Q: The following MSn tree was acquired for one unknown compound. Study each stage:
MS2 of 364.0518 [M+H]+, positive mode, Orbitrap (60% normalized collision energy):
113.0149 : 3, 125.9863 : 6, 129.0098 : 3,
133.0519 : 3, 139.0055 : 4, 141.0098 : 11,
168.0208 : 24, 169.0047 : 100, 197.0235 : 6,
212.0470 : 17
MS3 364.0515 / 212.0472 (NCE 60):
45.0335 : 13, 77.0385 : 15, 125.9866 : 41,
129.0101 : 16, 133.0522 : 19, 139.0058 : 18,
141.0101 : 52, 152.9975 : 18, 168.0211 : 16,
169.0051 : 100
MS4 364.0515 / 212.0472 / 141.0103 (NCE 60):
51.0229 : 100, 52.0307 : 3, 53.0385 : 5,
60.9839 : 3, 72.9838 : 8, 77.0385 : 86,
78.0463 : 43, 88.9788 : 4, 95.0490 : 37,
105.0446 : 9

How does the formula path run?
C16H15ClN3O3S+, minus C6H4N2OS gives C10H11ClNO2+, minus C3H5NO gives C7H6ClO+
formula	C16H14ClN3O3S
smiles	COc1cc(Cl)ccc1C(=O)NCCn1cnc2ccsc2c1=O
